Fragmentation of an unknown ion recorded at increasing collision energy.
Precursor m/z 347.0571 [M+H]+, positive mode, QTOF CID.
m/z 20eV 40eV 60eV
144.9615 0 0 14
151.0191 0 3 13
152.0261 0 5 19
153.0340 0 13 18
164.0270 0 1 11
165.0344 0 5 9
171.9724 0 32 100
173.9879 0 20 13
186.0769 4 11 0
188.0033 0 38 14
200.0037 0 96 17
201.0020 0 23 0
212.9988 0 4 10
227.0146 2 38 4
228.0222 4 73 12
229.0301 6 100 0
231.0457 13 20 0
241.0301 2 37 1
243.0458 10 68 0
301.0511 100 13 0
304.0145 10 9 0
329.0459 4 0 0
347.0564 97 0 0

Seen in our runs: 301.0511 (C13H15Cl2N2O2+) tops the low-energy scan, 171.9724 (C7H4Cl2N+) tops the high-energy scan.
FRAGMENTS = 304.0145 C12H12Cl2NO4+; 301.0511 C13H15Cl2N2O2+; 243.0458 C11H13Cl2N2+; 241.0301 C11H11Cl2N2+; 231.0457 C10H13Cl2N2+; 229.0301 C10H11Cl2N2+; 227.0146 C10H9Cl2N2+; 212.9988 C9H7Cl2N2+
FORMULA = C14H16Cl2N2O4
SMILES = O=C(O)COCC(=O)N1CCN(c2ccc(Cl)cc2Cl)CC1
